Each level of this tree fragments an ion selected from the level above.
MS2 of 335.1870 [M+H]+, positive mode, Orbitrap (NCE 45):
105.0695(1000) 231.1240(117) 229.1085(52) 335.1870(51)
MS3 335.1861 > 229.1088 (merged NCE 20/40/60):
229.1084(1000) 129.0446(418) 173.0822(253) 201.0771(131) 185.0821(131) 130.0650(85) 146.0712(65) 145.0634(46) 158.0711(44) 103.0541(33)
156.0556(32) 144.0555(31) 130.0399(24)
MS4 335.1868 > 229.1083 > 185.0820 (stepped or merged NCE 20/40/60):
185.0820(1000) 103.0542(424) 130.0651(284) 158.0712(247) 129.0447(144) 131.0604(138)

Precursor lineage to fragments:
C20H23N4O+ -(C8H10)-> C12H13N4O+ -(C2H4O)-> C10H9N4+
{"formula": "C20H22N4O", "name": "N-[(4-METHYLPHENYL)METHYL]-4-(MORPHOLIN-4-YL)PHTHALAZIN-1-AMINE", "smiles": "c1cc(C)ccc1CNc1nnc(N2CCOCC2)c2ccccc12"}
